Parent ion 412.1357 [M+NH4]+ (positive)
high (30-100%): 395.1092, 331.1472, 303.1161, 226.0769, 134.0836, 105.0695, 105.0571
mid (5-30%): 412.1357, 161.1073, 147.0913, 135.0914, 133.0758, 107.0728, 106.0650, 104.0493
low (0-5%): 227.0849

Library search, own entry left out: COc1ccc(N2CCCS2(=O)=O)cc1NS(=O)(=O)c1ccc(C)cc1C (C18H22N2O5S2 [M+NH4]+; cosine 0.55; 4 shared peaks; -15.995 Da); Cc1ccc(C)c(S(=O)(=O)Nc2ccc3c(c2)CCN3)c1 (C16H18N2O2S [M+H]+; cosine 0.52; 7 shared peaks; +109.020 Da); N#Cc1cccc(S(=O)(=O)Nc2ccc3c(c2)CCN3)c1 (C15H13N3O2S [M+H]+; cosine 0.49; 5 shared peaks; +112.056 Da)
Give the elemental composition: C18H22N2O4S2
Formula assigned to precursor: C18H26N3O4S2+
Identify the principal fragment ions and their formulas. 395.1092 C18H23N2O4S2+, 303.1161 C16H19N2O2S+, 134.0836 C8H10N2+
Any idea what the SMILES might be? Cc1ccc(N2CCCS2(=O)=O)cc1NS(=O)(=O)CCc1ccccc1
Which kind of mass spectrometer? Orbitrap ID-X, MSn scans merged into one pseudo-MS2
Which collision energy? merged NCE 15/20/40/60
